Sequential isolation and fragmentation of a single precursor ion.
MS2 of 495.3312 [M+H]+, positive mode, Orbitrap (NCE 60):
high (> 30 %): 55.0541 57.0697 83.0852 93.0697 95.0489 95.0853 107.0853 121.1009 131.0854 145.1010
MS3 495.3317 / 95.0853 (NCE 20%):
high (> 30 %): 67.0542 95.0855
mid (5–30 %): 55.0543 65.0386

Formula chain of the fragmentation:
C28H47O7+, minus C21H36O7 gives C7H11+
Q: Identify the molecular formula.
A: C28H46O7
Q: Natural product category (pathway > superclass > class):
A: Terpenoids / Steroids / Ecdysteroids
Q: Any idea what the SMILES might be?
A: CC(C)C(C)(O)CC(O)C(C)(O)C1CCC2(O)C3=CC(=O)C4CC(O)C(O)CC4(C)C3CCC12C
Q: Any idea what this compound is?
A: Panuosterone
